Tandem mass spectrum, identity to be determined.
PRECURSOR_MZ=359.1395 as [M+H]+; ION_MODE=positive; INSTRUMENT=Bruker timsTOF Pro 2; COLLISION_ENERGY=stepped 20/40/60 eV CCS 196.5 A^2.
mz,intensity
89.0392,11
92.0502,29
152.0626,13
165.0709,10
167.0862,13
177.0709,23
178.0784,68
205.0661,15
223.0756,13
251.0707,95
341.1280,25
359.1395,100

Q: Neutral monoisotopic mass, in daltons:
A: 358.1317
Q: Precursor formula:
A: C22H19N2O3+
Q: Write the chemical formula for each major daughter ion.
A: 341.1280 C22H17N2O2+, 251.0707 C16H11O3+, 178.0784 C14H10+, 177.0709 C14H9+, 92.0502 C6H6N+
Q: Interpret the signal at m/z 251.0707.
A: C16H11O3+
Q: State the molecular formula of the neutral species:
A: C22H18N2O3
Q: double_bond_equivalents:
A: 15
Q: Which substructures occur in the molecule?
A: lactone; amide; benzene ring; pyridine
Q: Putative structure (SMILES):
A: O=C(NCc1ccccn1)c1ccc2c(c1)CC(c1ccccc1)OC2=O
Q: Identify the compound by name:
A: 1-oxo-3-phenyl-N-[(pyridin-2-yl)methyl]-3,4-dihydro-1H-2-benzopyran-6-carboxamide
